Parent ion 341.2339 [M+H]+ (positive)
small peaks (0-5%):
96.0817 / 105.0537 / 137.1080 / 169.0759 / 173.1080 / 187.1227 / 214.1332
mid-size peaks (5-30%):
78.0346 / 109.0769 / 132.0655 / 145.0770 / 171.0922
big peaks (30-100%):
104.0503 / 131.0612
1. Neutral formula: C20H28N4O
2. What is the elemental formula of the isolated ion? C20H29N4O+
3. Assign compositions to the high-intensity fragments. 145.0770 C9H9N2+, 131.0612 C8H7N2+, 109.0769 C6H9N2+, 104.0503 C7H6N+, 78.0346 C5H4N+
4. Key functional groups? amide; tertiary amine; pyridine; piperidine; pyrazole
5. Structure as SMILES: CC1CCN(C(=O)C2CCN(Cc3cnn4ccccc34)CC2)CC1
6. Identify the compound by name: 4-methyl-1-[1-({pyrazolo[1,5-a]pyridin-3-yl}methyl)piperidine-4-carbonyl]piperidine
7. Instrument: Bruker timsTOF Pro 2
8. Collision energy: 60 eV
9. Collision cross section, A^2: 185.9
